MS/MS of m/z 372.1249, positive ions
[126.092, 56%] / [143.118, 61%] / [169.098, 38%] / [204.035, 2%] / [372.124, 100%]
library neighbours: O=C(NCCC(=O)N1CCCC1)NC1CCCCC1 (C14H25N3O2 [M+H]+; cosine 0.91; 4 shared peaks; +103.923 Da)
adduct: [M+H]+
formula: C17H23Cl2N3O2
precursor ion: C17H24Cl2N3O2+
groups: amide, urea, benzene ring, piperidine, aryl chloride
smiles: CC(CNC(=O)N1CCCC(CC(N)=O)C1)c1c(Cl)cccc1Cl
instrument: Bruker timsTOF Pro 2
collision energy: 20 eV
ccs: 175.8
